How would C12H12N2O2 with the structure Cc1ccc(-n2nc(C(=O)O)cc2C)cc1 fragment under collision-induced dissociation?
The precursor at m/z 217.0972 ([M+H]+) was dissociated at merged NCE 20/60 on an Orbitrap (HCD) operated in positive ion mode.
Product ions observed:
over 30%:
155.060 [C10H7N2+] / 156.068 [C10H8N2+] / 217.097 [C12H13N2O2+]
5 to 30%:
103.054 / 130.065 / 199.086 [C12H11N2O+]
up to 5%:
91.054 [C7H7+] / 95.049
